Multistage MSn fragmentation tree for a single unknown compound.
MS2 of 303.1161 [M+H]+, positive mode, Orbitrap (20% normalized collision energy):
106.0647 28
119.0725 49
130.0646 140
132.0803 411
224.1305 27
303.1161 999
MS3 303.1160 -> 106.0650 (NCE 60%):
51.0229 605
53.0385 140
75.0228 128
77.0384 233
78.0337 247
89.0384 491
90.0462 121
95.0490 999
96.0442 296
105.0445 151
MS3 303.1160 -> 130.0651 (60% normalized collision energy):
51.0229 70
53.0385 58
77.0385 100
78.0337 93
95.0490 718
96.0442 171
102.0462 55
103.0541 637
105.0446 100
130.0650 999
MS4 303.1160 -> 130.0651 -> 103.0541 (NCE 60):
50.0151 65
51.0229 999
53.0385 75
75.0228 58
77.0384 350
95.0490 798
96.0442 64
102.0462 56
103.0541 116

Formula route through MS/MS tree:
C16H19N2O2S+ -(C9H11NO2S)-> C7H8N+
C16H19N2O2S+ -(C7H11NO2S)-> C9H8N+ -(CHN)-> C8H7+
Question: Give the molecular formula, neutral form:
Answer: C16H18N2O2S
Question: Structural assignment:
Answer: CS(=O)(=O)c1ccccc1N1CCCC1c1cccnc1
